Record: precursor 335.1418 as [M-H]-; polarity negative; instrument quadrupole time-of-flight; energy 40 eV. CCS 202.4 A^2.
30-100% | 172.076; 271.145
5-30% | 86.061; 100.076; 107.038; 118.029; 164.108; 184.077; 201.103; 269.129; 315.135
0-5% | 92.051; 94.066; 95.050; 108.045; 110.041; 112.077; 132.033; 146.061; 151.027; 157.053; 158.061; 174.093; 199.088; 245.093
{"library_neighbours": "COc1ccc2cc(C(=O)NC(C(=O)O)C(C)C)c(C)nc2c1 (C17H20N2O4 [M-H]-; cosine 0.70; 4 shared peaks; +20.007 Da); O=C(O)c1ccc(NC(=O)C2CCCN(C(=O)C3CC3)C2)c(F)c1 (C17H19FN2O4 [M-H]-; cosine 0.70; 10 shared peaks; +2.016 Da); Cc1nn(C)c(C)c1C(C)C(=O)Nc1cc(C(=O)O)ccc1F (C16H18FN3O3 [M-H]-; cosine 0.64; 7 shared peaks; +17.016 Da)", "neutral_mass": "336.1485", "candidate_formulas": "C17H21FN2O4 (+1.6 ppm), C11H25N6O2PS (-1.9 ppm), C13H25F4O3P (+4.0 ppm), C12H22ClFN6O2 (+4.2 ppm), C14H21N6O2P (+8.1 ppm); 51 CHNOPSFCl formulas within 10 ppm", "formula": "C17H21FN2O4", "fragments": "315.135 C17H19N2O4-, 271.145 C16H19N2O2-, 201.103 C12H13N2O-, 184.077 C12H10NO-, 172.076 C11H10NO-, 164.108 C10H14NO-, 118.029 C7H4NO-, 100.076 C5H10NO-", "smiles": "CC(C)C(=O)N1CCC(C(=O)Nc2ccc(C(=O)O)cc2F)CC1"}
